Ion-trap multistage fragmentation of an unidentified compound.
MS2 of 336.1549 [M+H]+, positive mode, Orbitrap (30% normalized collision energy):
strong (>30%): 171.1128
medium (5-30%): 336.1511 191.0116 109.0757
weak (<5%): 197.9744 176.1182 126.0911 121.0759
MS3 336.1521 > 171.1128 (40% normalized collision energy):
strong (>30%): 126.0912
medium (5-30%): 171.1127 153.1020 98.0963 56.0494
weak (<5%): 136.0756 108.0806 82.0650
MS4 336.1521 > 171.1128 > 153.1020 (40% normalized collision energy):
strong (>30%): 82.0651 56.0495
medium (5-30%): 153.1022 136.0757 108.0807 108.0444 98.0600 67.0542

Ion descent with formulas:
C16H22N3O5+ -(C8H7NO3)-> C8H15N2O2+ -(H2O)-> C8H13N2O+
{"formula": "C16H21N3O5", "smiles": "CC(C(=O)Nc1ccc2c(c1)OCO2)N1CCCC(O)(C(N)=O)C1"}
